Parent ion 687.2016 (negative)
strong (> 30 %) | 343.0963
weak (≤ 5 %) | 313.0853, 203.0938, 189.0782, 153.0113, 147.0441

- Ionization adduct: [2M-H]-
- Formula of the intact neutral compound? C17H17ClN4O2
- Parent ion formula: C34H33Cl2N8O4-
- Interpreted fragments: 343.0963 C17H16ClN4O2-; 203.0938 C10H11N4O-; 153.0113 C8H6ClO-
- Translate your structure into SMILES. c1cc(C2CN(Cc3cc(=O)n4nccc4[nH]3)CCO2)ccc1Cl
- Instrument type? Bruker timsTOF Pro 2
- Energy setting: 60 eV
- Collision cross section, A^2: 255.4
